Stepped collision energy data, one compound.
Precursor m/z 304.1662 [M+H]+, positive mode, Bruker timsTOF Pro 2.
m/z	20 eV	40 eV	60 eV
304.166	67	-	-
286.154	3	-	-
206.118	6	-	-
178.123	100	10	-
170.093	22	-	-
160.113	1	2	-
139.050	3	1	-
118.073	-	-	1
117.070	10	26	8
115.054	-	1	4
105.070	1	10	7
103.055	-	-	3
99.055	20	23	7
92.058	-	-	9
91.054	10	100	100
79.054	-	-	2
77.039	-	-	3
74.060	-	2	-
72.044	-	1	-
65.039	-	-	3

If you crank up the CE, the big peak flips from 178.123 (C11H16NO+) to 91.054 (C7H7+).
Q: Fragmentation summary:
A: 178.123 C11H16NO+, 170.093 C7H12N3O2+, 117.070 C9H9+, 99.055 C4H7N2O+, 91.054 C7H7+
Q: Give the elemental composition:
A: C16H21N3O3
Q: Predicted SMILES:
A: c1ccccc1CC(CO)N(C)CC(=O)Nc1cc(C)on1
